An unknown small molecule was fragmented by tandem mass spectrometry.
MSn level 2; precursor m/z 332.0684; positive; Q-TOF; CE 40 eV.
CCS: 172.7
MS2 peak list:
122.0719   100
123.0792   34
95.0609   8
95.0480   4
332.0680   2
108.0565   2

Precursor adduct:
[M+H]+
Top-ranked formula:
C13H12F3N3O2S
Anyone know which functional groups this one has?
aniline nitrogen; sulfonamide; benzene ring; pyrimidine; trifluoromethyl
Molecular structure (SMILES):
CCc1ncc(NS(=O)(=O)c2cccc(C(F)(F)F)c2)cn1
Which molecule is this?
N-(2-ethylpyrimidin-5-yl)-3-(trifluoromethyl)benzene-1-sulfonamide
